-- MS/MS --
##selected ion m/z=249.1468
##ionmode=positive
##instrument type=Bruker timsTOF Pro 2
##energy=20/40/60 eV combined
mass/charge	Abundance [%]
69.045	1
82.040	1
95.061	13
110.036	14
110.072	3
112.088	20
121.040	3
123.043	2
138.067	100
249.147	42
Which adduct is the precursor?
[M+H]+
Which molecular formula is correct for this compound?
C11H16N6O
Structure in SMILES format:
CCn1cc(NC(=O)Nc2c(C)n[nH]c2C)cn1
